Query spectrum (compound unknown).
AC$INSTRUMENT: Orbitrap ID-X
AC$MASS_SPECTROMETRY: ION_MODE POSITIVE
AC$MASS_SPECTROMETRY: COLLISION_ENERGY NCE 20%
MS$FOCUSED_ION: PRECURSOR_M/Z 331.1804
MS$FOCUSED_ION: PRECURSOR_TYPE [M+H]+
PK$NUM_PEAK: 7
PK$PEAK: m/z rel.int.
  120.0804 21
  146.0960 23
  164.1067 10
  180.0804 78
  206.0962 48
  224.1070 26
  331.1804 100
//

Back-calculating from [M+H]+, 331.1804 - 1.0073 yields a neutral mass of 330.1731 Da.
Considering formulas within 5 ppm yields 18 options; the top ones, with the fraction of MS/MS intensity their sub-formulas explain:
C22H22N2O -0.3 ppm, 100%
C12H20F2N8O +0.9 ppm, 100%
C19H23FN2O2 -3.7 ppm, 77%
C15H19FN8 +4.4 ppm, 83%
Tie-break: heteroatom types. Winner C22H22N2O (-0.3 ppm, RDBE 13); runner-up C12H20F2N8O needs more element kinds.
Fragment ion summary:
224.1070 C15H14NO+, loss of C7H9N
206.0962 C15H12N+, loss of C7H11NO
180.0804 C13H10N+, loss of C9H13NO
164.1067 C10H14NO+, loss of C12H9N
146.0960 C10H12N+, loss of C12H11NO
120.0804 C8H10N+, loss of C14H13NO
Final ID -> Cc1ccc(NCC(O)Cn2c3ccccc3c3ccccc32)cc1 | C22H22N2O
